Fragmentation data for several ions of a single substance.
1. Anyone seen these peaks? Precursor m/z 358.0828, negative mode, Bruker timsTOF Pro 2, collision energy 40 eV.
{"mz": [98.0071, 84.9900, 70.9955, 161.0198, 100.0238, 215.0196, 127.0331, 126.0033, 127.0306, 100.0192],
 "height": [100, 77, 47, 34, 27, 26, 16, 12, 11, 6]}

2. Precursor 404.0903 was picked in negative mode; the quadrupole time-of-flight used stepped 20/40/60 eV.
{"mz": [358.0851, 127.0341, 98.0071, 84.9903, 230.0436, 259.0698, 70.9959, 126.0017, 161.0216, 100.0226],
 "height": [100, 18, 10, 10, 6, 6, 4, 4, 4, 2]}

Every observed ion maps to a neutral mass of 359.0901 from 358.0828 as [M-H]-, 359.0921 from 404.0903 as [M+HCOO]-.
{"formula": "C15H16F3N3O2S", "fragments": "from the [M-H]- precursor, 127.0331 C5H7N2S-; 98.0071 C4H4NS-; 84.9900 CF3O-", "smiles": "Cc1ncsc1CNC(=O)NC(C)c1ccc(OC(F)(F)F)cc1"}
